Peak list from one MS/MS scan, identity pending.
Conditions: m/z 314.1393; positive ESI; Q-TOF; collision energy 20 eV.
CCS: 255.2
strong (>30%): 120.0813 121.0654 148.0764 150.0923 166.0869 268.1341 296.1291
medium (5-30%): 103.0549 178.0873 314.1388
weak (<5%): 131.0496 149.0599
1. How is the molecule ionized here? [M+H]+
2. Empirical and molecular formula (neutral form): C18H19NO4
3. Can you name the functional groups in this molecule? carboxylic acid; amide; methoxy; benzene ring
4. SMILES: c1ccccc1C(CNC(=O)Cc1ccc(OC)cc1)C(=O)O
